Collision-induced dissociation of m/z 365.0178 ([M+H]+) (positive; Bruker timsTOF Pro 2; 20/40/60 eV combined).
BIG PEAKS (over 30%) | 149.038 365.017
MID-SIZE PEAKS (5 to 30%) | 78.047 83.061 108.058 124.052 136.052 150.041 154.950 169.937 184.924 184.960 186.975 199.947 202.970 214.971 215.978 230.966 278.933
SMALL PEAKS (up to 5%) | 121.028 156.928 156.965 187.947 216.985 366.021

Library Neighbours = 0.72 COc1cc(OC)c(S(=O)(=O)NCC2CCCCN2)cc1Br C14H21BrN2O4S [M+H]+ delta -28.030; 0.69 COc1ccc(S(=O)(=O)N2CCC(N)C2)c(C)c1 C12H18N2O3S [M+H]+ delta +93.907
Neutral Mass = 364.0092
Formula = C12H17BrN2O4S
Groups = methoxy; primary amine; sulfonamide; benzene ring; pyrrolidine; aryl bromide
Smiles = c1c(Br)c(OC)cc(OC)c1S(=O)(=O)N1CCC(N)C1
